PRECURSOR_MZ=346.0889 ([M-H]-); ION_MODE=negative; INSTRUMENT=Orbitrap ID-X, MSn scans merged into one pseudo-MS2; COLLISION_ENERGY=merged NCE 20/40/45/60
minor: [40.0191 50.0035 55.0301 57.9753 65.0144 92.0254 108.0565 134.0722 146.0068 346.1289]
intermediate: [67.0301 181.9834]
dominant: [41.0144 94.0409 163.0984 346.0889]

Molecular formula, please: C16H18ClN5S
Anyone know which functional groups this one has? aniline nitrogen; benzene ring; piperazine; pyrimidine; aryl chloride
Top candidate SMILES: Cc1cc(Cl)ccc1NC(=S)N1CCN(c2ncccn2)CC1
